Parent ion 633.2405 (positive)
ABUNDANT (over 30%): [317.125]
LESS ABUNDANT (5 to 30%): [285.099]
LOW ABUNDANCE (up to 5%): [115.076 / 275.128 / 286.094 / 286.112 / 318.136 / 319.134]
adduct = [2M+H]+
formula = C15H16N4O4
fragments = 317.125 C15H17N4O4+; 285.099 C14H13N4O3+; 115.076 C6H11O2+
smiles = COC1(c2noc(-c3cccc4[nH]c(=O)[nH]c34)n2)CCOCC1
name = 4-[3-(4-methoxyoxan-4-yl)-1,2,4-oxadiazol-5-yl]-2,3-dihydro-1H-1,3-benzodiazol-2-one
instrument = Bruker timsTOF Pro 2
collision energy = 20 eV
ccs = 239.8
